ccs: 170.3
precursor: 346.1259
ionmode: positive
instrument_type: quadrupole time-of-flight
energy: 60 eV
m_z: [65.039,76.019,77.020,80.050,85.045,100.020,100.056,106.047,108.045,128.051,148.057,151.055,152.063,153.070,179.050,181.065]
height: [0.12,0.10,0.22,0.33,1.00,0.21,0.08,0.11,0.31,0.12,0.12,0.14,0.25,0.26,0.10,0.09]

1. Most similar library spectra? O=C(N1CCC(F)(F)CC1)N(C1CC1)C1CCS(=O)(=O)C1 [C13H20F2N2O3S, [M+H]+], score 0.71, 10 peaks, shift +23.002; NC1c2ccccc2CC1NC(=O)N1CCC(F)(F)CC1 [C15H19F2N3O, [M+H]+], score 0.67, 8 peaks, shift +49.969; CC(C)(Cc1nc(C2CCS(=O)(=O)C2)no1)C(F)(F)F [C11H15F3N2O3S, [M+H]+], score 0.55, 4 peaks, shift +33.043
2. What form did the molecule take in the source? [M+H]+
3. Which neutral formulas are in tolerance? C19H17F2NO3 (+2.8 ppm), C10H22F2N5O2PS (-4.0 ppm), C9H21FN5O6P (-7.9 ppm), C25H15NO (+9.4 ppm), C11H19N7O4S (-9.6 ppm); 69 CHNOPSFCl formulas within 10 ppm
4. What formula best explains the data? C19H17F2NO3
5. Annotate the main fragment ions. 152.063 C12H8+, 128.051 C6H7FNO+, 108.045 C6H6NO+, 100.020 C4H3FNO+, 85.045 C5H6F+, 80.050 C5H6N+, 77.020 C3H3F2+, 65.039 C5H5+
6. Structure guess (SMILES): O=C(O)c1ccccc1-c1ccccc1C(=O)N1CCCC(F)(F)C1
